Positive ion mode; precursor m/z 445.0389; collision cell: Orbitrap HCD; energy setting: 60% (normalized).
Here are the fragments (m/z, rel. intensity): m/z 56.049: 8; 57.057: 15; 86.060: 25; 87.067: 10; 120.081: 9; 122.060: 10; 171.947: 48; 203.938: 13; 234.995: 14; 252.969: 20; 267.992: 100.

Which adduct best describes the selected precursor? [M+H]+. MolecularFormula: C18H18Cl2N2O5S. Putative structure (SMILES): COc1ccc(NC(=O)c2cc(S(=O)(=O)N3CCOCC3)c(Cl)cc2Cl)cc1.
